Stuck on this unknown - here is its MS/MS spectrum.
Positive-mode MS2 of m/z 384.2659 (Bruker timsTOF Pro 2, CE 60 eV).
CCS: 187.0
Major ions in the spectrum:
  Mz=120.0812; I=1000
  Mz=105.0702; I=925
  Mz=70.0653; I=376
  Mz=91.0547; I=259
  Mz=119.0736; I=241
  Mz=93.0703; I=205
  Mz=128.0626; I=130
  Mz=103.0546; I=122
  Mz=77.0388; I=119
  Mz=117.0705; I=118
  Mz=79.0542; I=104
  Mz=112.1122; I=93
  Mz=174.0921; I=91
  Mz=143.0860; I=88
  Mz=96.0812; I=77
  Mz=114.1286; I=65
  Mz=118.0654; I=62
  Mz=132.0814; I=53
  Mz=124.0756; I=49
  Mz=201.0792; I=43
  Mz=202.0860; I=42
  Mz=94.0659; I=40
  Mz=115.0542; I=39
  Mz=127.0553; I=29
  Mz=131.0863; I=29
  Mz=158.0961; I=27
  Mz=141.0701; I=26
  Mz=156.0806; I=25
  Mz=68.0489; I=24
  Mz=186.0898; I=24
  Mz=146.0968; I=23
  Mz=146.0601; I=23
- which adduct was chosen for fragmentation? [M+H]+
- Identify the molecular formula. C23H33N3O2
- Canonical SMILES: CC1CC(C)CN(Cc2ccc(CNC(=O)C3CC(=O)N(C4CC4)C3)cc2)C1
